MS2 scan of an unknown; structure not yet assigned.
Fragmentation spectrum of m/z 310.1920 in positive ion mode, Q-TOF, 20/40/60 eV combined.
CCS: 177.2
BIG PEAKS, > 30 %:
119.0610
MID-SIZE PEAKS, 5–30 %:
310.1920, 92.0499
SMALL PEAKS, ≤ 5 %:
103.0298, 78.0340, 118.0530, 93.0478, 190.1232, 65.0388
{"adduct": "[M+H]+", "formula": "C19H23N3O", "smiles": "N1(Cc2cc(C#N)n(C)c2)CCCC(CO)(c2ccccc2)C1"}
